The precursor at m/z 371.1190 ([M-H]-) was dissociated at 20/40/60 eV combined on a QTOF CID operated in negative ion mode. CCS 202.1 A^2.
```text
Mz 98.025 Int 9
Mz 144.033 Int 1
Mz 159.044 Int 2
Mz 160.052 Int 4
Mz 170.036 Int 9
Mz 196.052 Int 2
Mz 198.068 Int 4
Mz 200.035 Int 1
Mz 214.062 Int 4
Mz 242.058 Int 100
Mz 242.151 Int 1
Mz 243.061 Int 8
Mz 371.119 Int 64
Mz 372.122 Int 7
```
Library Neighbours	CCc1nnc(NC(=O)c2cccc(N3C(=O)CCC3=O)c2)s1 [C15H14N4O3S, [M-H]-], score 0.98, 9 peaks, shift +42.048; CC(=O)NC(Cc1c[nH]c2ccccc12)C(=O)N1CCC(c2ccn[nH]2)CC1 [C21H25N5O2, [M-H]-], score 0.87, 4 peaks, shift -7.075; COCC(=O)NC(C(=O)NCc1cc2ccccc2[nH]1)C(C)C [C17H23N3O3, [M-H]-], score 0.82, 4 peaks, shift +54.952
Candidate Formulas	C18H20N4O3S (+1.8 ppm), C15H18F6N2O2 (-2.6 ppm), C16H22F5O2P (-4.0 ppm), C15H22ClFN6S (-9.8 ppm); 113 CHNOPSFCl formulas within 10 ppm
Formula	C18H20N4O3S
Precursor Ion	C18H19N4O3S-
Fragments	98.025 C4H4NO2-
Groups	amide, imide, benzene ring
Smiles	c1cc(C(=O)Nc2nnc(C(CC)CC)s2)cc(N2C(=O)CCC2=O)c1
